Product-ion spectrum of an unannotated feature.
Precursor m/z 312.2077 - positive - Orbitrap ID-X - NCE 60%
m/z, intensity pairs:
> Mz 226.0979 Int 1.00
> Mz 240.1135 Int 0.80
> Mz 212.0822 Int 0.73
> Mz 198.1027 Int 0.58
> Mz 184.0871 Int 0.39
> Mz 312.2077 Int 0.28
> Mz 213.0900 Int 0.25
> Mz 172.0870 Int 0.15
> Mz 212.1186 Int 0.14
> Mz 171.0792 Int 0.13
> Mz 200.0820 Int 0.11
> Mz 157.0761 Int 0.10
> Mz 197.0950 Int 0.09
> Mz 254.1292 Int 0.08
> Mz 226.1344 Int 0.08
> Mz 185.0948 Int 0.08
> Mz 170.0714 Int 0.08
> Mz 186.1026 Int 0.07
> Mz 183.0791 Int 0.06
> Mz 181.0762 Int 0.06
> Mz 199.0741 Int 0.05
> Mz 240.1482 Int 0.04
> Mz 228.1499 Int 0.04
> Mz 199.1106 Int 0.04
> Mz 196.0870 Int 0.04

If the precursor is [M+H]+, then M = 312.2077 - 1.0073 = 311.2004 Da.
How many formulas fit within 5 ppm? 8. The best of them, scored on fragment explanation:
C11H27ClFN7 +1.2 ppm, 53%
C19H25N3O +2.1 ppm, 99%
C9H23F2N9O +3.4 ppm, 86%
C19H25N3O accounts for the largest share of fragment intensity and is selected (+2.1 ppm, RDBE 9).
Consistent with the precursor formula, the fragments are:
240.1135 C14H14N3O+, loss of C5H12
226.0979 C13H12N3O+, loss of C6H14
213.0900 C12H11N3O+, loss of C7H15
212.0822 C12H10N3O+, loss of C7H16
198.1027 C12H12N3+, loss of C7H14O
184.0871 C11H10N3+, loss of C8H16O
172.0870 C10H10N3+, loss of C9H16O
Final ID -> c1(CCCCC)nc(N)c(C#N)c(-c2ccco2)c1CCCC | C19H25N3O
Predicted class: Pyridines and derivatives / 3-pyridinecarbonitriles
